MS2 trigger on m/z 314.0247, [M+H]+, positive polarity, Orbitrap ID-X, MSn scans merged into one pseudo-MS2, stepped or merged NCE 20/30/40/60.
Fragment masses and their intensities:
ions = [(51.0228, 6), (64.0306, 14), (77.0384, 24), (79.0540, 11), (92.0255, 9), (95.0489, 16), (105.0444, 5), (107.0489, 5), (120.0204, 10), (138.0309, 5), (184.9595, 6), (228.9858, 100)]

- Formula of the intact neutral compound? C10H12BrN5O2
- Please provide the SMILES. COc1cc(CNc2nn[nH]n2)cc(Br)c1OC
